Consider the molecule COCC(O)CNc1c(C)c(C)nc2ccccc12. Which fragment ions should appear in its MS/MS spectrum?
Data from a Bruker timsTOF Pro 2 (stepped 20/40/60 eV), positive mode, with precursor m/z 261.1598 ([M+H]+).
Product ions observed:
mz = [130.066, 156.081, 171.093, 172.100, 173.108, 183.093, 184.100, 185.108, 195.093, 196.100, 197.108, 211.124, 261.162]
intensity = [3, 2, 6, 7, 18, 5, 5, 17, 6, 3, 2, 6, 100]
assignment = ["", "C11H10N+", "C11H11N2+", "C11H12N2+", "C11H13N2+", "C12H11N2+", "C12H12N2+", "C12H13N2+", "C13H11N2+", "C13H12N2+", "C13H13N2+", "C14H15N2+", "C15H21N2O2+"]
CCS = 160.2
